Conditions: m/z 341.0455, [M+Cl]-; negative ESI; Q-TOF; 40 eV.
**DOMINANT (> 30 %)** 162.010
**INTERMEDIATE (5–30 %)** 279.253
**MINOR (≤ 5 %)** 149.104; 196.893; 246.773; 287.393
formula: C15H15ClN2O3
smiles: O=C(Cc1c[nH]c2ccc(Cl)cc12)NC1CC(C(=O)O)C1
